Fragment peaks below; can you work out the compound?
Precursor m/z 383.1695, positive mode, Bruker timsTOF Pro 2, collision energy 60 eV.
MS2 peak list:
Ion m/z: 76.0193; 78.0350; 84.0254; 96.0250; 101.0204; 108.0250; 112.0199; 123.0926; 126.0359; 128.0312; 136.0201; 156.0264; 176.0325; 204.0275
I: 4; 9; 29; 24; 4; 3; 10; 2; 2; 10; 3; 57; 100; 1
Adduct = [M+H]+
Formula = C18H21F3N4O2
Groups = amide, pyridine, piperidine, pyrazole, trifluoromethyl
Smiles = CCn1cc(C2CCN(C(=O)c3ncccc3OCC(F)(F)F)CC2)cn1
